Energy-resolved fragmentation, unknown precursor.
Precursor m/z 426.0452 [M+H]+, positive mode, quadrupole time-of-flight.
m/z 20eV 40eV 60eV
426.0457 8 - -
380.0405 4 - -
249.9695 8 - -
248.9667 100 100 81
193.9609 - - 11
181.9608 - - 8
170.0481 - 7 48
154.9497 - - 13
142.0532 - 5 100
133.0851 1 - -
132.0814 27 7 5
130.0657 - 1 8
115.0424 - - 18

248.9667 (C10H6BrN2O+) dominates at low energy and 142.0532 (C9H6N2+) at high energy.
FRAGMENTS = 248.9667 C10H6BrN2O+, 170.0481 C10H6N2O+, 154.9497 C6H4Br+, 142.0532 C9H6N2+, 132.0814 C9H10N+, 115.0424 C8H5N+
FORMULA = C20H16BrN3O3
NAME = 2-[1-(4-bromophenyl)-1H-pyrazole-4-carbonyl]-1,2,3,4-tetrahydroisoquinoline-3-carboxylic acid
SMILES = Brc1ccc(-n2cc(C(=O)N3Cc4ccccc4CC3C(=O)O)cn2)cc1
